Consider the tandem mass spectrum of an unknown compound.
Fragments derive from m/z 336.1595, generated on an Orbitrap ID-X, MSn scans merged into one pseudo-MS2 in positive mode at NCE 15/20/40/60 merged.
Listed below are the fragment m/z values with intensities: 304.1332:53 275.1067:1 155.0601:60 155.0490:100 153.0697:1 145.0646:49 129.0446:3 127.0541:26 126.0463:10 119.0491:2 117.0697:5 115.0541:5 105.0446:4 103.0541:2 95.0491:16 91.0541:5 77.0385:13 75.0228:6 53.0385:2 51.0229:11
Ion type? [M+H]+. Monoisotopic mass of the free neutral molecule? 335.1521. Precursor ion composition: C21H22NO3+. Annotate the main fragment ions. 304.1332 C20H18NO2+; 155.0490 C11H7O+; 145.0646 C10H9O+; 127.0541 C10H7+; 95.0491 C6H7O+. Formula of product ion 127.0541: C10H7+. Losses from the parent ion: CH4O (methanol) to 304.1332. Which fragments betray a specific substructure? 91.0541 = benzyl/tropylium; 77.0385 = phenyl. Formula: C21H21NO3. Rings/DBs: 12. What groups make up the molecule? amide; methoxy; benzene ring. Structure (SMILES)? COc1cccc(C(CNC(=O)c2cccc3ccccc23)OC)c1.
